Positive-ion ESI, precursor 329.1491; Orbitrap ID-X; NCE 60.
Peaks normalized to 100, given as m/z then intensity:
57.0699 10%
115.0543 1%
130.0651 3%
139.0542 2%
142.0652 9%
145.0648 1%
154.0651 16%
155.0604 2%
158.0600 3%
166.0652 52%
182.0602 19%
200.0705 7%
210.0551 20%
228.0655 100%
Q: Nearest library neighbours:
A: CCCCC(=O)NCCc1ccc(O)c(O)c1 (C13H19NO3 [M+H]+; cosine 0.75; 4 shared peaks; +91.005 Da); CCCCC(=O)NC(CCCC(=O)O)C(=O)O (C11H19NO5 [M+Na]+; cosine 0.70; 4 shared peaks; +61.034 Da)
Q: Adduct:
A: [M+H]+
Q: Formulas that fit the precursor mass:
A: C14H24F3O3P (+0.9 ppm), C18H20N2O4 (-1.5 ppm), C11H17FN8O3 (+3.2 ppm); 25 CHNOPSFCl formulas within 5 ppm
Q: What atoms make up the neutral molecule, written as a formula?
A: C18H20N2O4
Q: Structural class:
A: Organoheterocyclic compounds > Pyridines and derivatives > Pyridinecarboxylic acids and derivatives
Q: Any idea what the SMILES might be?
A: CC(C)CC(=O)n1cc(C(N)=O)c(=O)cc1C(O)c1ccccc1
